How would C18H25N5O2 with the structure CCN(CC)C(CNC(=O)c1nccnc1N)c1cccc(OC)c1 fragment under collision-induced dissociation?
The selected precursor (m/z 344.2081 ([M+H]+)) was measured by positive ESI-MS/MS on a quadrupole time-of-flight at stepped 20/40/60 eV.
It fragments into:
dominant [>30%]: m/z 94.0404; 271.1195
intermediate [5-30%]: m/z 67.0295; 91.0546; 121.0653; 122.0354; 150.0919
minor [<5%]: m/z 74.0969; 105.0702; 118.0655; 163.0615; 228.1135; 253.1082; 254.0969; 344.2078
Collision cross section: 181.2
